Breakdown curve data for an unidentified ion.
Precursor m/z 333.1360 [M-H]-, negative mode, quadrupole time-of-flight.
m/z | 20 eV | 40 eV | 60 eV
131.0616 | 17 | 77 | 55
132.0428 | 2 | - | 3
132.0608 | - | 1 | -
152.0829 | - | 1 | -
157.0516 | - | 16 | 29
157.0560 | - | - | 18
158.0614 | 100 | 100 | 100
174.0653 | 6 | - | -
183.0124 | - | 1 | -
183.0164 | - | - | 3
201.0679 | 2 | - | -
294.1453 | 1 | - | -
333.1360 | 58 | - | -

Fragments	158.0614 C10H8NO-, 131.0616 C8H7N2-
Formula	C19H18N4O2
Smiles	Cc1ccc2ncc(C(=O)NC(C)c3ccc4c(c3)CC(=O)N4)n2c1
